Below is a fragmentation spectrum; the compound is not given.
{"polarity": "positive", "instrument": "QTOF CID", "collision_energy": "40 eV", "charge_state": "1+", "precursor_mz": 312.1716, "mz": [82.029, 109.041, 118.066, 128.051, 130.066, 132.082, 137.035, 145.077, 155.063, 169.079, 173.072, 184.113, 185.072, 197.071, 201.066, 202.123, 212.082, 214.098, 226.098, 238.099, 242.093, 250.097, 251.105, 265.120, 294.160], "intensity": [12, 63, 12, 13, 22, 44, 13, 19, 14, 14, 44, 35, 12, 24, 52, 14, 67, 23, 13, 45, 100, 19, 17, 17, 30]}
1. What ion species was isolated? [M+H-H2O]+
2. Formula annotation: C18H23N3O3
3. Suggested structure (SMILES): Cc1cc(C(=O)NC(C(=O)O)C(C)C)c(C)n1Cc1ccncc1
